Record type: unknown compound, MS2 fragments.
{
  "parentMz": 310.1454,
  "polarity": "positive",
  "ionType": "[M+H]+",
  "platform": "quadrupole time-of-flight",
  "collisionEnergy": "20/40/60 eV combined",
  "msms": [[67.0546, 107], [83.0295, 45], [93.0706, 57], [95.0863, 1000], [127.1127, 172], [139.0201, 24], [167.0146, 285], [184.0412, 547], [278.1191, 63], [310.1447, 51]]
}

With [M+H]+ as the ion type, we get M = 310.1454 - 1.0073 = 309.1381.
Of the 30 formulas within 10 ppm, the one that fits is C16H20FNO4 (+1.6 ppm, RDBE 7).
Peak-by-peak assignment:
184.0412 C8H7FNO3+, loss of C8H14O
167.0146 C8H4FO3+, loss of C8H17NO
127.1127 C8H15O+, loss of C8H6FNO3
95.0863 C7H11+, loss of C9H10FNO4
67.0546 C5H7+, loss of C11H14FNO4
Product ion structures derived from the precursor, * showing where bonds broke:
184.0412 *NC(=O)c1ccc(C(=O)O)cc1F
167.0146 *C(=O)c1ccc(C(=O)O)cc1F
127.1127 *C1(COC)CCCCC1
95.0863 *CC1(*)CCCCC1
Output: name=3-fluoro-4-{[1-(methoxymethyl)cyclohexyl]carbamoyl}benzoic acid; formula=C16H20FNO4; smiles=COCC1(NC(=O)c2ccc(C(=O)O)cc2F)CCCCC1
Isomers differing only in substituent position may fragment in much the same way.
